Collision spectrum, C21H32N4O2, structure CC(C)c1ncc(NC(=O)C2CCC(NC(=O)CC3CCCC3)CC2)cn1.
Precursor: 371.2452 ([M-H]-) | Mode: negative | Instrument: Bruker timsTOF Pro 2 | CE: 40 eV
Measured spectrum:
strong (>30%): 136.0881
medium (5-30%): 121.0649 261.1727
weak (<5%): 371.2475
Ion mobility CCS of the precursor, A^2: 198.3
